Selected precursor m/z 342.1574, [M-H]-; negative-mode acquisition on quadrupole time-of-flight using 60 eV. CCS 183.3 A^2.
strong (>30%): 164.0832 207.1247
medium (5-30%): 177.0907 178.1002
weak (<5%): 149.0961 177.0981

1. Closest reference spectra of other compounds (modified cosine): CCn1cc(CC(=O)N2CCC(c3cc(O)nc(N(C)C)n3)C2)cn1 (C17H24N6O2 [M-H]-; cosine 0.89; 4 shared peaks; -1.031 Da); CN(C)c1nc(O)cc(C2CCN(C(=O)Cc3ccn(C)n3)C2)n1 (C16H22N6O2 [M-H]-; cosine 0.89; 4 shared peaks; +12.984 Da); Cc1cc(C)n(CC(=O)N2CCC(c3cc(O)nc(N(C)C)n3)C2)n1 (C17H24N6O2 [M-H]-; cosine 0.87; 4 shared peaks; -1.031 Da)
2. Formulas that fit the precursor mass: C17H21N5O3 (+0.7 ppm), C10H26FN7OS2 (+6.6 ppm), C17H21F4N3 (-7.2 ppm); 43 CHNOPSFCl formulas within 10 ppm
3. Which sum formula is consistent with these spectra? C17H21N5O3
4. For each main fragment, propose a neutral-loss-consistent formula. 207.1247 C10H15N4O-; 178.1002 C9H12N3O-; 164.0832 C8H10N3O-
5. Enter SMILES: CN(C)c1nc(O)cc(C2CCN(C(=O)c3ncoc3C3CC3)C2)n1
